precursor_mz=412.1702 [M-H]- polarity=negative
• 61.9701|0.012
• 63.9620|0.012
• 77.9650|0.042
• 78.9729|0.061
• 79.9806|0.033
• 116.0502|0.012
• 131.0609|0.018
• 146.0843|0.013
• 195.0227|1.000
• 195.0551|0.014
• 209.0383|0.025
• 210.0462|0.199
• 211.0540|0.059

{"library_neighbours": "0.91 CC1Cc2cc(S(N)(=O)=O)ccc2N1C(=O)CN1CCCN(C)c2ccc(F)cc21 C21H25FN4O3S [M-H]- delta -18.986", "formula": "C22H27N3O3S", "fragments": "211.0540 C9H11N2O2S-; 210.0462 C9H10N2O2S-; 195.0227 C8H7N2O2S-; 78.9729 HNO2S-; 77.9650 NO2S-", "smiles": "Cc1cc(C)c2c(c1)N(CC(=O)N1c3ccc(S(N)(=O)=O)cc3CC1C)CCC2", "instrument": "Orbitrap ID-X", "collision_energy": "NCE 60%"}
